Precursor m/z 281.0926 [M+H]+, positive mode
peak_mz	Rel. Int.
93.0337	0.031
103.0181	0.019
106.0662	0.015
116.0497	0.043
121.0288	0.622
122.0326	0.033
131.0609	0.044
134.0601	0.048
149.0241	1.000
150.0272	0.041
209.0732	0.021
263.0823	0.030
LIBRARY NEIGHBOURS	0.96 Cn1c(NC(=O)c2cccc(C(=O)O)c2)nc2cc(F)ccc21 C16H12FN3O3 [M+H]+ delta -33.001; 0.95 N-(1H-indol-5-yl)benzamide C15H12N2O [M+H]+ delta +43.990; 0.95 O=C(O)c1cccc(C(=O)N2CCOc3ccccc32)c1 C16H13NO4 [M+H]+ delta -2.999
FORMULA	C16H12N2O3
PRECURSOR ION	C16H13N2O3+
GROUPS	carboxylic acid; amide; benzene ring; indole
SMILES	O=C(O)c1cccc(C(=O)Nc2ccc3[nH]ccc3c2)c1
INSTRUMENT	Bruker timsTOF Pro 2
COLLISION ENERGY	40 eV
CCS	168.1
